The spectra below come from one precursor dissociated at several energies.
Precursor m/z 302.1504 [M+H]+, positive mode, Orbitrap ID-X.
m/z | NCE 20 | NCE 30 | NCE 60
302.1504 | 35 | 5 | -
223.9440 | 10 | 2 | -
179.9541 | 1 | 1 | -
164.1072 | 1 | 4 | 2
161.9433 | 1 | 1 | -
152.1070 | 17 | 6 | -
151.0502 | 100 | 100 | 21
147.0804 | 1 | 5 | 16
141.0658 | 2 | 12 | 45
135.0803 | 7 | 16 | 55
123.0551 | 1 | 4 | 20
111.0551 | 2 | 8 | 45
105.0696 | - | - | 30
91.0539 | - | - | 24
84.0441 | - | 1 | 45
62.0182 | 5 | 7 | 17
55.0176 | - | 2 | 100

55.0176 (C3H3O+) becomes the base peak at high energy, while 151.0502 (C7H7N2O2+) holds that role at low energy.
Fragments	152.1070 C9H14NO+; 151.0502 C7H7N2O2+; 147.0804 C10H11O+; 135.0803 C9H11O+; 123.0551 C6H7N2O+; 111.0551 C5H7N2O+; 105.0696 C8H9+; 91.0539 C7H7+
Formula	C16H19N3O3
Smiles	COc1ccccc1CCNC(=O)Cn1cnc(C)cc1=O
